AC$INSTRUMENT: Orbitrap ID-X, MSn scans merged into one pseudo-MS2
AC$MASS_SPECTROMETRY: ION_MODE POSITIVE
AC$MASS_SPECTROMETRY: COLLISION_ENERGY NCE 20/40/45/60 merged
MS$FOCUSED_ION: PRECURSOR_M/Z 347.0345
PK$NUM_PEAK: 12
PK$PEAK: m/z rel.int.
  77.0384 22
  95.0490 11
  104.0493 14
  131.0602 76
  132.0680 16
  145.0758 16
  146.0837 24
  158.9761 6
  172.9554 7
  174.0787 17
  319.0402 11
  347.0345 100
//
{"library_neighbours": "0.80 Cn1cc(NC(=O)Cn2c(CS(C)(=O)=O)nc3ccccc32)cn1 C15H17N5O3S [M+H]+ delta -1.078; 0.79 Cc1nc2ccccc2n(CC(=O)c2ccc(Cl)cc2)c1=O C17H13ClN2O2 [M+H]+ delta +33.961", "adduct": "[M+H]+", "candidate_formulas": "C11H17F2O4PS2 (-0.5 ppm), C17H12Cl2N2O2 (-1.0 ppm), C13H13ClFN2O4P (-3.8 ppm); 70 CHNOPSFCl formulas within 5 ppm", "formula": "C17H12Cl2N2O2", "fragments": "174.0787 C10H10N2O+, 146.0837 C9H10N2+, 145.0758 C9H9N2+, 131.0602 C8H7N2+, 77.0384 C6H5+", "smiles": "Cc1nc2ccccc2nc1OCC(=O)c1ccc(Cl)c(Cl)c1", "name": "1-(3,4-dichlorophenyl)-2-[(3-methyl-2-quinoxalinyl)oxy]ethanone"}
